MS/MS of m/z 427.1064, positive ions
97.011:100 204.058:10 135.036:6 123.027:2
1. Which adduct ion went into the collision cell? [M+H]+
2. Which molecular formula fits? C21H19FN4OS2
3. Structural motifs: amide; benzene ring; thiophene; aryl fluoride
4. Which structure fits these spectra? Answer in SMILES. c1ccsc1CN(CCc1cccs1)C(=O)c1nc(C)n(-c2ccc(F)cc2)n1
5. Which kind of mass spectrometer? Bruker timsTOF Pro 2
6. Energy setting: 60 eV
7. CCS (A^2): 196.0
